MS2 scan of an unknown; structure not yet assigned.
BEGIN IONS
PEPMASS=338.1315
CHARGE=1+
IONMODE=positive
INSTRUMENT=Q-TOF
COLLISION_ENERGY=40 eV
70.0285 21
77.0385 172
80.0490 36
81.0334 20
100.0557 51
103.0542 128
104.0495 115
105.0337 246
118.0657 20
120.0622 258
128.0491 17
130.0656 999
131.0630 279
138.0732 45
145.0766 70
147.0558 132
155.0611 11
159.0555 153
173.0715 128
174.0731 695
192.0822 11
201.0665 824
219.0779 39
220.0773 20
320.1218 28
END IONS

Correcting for [M+H]+, the parent compound comes out at 338.1315 - 1.0073 = 337.1242 Da.
Within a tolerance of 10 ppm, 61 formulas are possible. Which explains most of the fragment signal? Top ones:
C9H17F2N9OS -0.8 ppm, 96%
C16H17F2N3O3 +1.3 ppm, 100%
C10H18F2N7O2P +4.3 ppm, 95%
C16H20FN3O2S -5.3 ppm, 99%
C9H14F3N9O2 +5.8 ppm, 95%
Parsimony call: C16H17F2N3O3 (+1.3 ppm, RDBE 9) beats C16H20FN3O2S, which covers the fragments equally but needs more heteroatom kinds.
Formulas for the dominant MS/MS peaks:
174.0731 C8H10F2NO+, loss of C8H8N2O2
159.0555 C9H7N2O+, loss of C7H11F2NO2
147.0558 C8H7N2O+, loss of C8H11F2NO2
120.0622 C5H8F2N+, loss of C11H10N2O3
104.0495 C7H6N+, loss of C9H12F2N2O3
100.0557 C5H7FN+, loss of C11H11FN2O3
77.0385 C6H5+, loss of C10H13F2N3O3; phenyl
Q: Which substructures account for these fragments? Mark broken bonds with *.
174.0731 *CCC(=O)N1CC(F)(F)CC1C*
159.0555 *Cc1nnc(-c2ccccc2)o1
147.0558 *c1nnc(-c2ccccc2)o1
120.0622 *CC1CC(F)(F)CN1*
Match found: C16H17F2N3O3 / c1ccccc1-c1nnc(CCC(=O)N2CC(F)(F)CC2CO)o1
